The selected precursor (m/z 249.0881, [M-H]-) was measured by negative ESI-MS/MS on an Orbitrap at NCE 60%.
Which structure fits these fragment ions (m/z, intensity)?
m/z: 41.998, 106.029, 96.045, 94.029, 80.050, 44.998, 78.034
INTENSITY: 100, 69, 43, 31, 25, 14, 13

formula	C12H14N2O4
smiles	COc1ncccc1C(=O)N1CCC(C(=O)O)C1
